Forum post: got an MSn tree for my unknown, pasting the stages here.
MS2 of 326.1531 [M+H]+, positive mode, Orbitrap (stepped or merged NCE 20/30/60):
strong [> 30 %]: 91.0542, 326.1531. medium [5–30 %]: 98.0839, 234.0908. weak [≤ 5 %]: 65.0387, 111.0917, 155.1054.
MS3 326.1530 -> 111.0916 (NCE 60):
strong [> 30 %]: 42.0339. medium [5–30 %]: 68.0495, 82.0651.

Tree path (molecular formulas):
C15H24N3O3S+ -(C9H13NO3S)-> C6H11N2+
{"formula": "C15H23N3O3S", "smiles": "CN1CCN(C(=O)CN(Cc2ccccc2)S(C)(=O)=O)CC1"}
